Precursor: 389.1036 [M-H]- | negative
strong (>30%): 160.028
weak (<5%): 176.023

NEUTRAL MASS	390.1110
FORMULA	C16H18N6O4S
SMILES	Cn1ccnc1C1CNCCN1S(=O)(=O)c1ccc2[nH]c(=O)[nH]c(=O)c2c1
NAME	6-{[2-(1-methyl-1H-imidazol-2-yl)piperazin-1-yl]sulfonyl}-1,2,3,4-tetrahydroquinazoline-2,4-dione
INSTRUMENT	Bruker timsTOF Pro 2
COLLISION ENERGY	60 eV
CCS	183.8
